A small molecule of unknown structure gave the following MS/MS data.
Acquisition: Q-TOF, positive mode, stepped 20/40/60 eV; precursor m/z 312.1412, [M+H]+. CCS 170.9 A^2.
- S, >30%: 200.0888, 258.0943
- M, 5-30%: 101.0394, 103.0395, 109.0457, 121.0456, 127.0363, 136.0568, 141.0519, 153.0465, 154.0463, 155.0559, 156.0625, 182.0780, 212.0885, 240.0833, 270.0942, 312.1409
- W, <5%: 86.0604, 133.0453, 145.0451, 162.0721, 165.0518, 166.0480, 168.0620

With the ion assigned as [M+H]+, the free molecule has mass 312.1412 - 1.0073 = 311.1339.
Of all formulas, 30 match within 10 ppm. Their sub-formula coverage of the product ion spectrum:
C11H25N3O3S2 +0.6 ppm, 90%
C11H17N7O4 -0.9 ppm, 95%
C16H19F2NO3 +2.0 ppm, 98%
C10H20F2N5O2P +5.3 ppm, 89%
C14H16F3N5 -6.0 ppm, 90%
Peak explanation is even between C16H19F2NO3 and C11H17N7O4. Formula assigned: C16H19F2NO3 (+2.0 ppm, RDBE 7).
Product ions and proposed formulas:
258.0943 C12H14F2NO3+, loss of C4H6
212.0885 C11H12F2NO+, loss of C5H8O2
200.0888 C10H12F2NO+, loss of C6H8O2
182.0780 C10H10F2N+, loss of C6H10O3
155.0559 C8H7F2N+, loss of C8H13O3
141.0519 C8H7F2+, loss of C8H13NO3
127.0363 C7H5F2+, loss of C9H15NO3
Putative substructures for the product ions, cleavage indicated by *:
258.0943 *OCC(=O)N1CCOC(c2ccc(F)cc2F)C1
200.0888 *N1CCOC(c2ccc(F)cc2F)C1
141.0519 *CC(*)c1ccc(F)cc1F
127.0363 *C(*)c1ccc(F)cc1F
Here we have 2-(cyclopropylmethoxy)-1-[2-(2,4-difluorophenyl)morpholin-4-yl]ethan-1-one, C16H19F2NO3, whose SMILES is O=C(COCC1CC1)N1CCOC(c2ccc(F)cc2F)C1.
